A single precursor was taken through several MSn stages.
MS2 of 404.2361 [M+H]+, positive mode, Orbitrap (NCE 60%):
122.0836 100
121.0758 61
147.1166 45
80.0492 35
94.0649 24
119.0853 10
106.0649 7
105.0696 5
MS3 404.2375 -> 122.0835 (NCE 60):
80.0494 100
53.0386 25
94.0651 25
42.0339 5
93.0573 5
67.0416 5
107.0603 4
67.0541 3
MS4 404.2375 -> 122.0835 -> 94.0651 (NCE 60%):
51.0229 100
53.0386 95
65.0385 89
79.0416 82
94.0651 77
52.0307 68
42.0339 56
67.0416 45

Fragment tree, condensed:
C22H34N3O2S+ -(C15H24NO2S)-> C7H10N2+ -(CH2N)-> C6H8N+
Formula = C22H33N3O2S
Smiles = Cc1c(C)c(C)c(S(=O)(=O)NCC(c2cccn2C)N2CCCC2)c(C)c1C
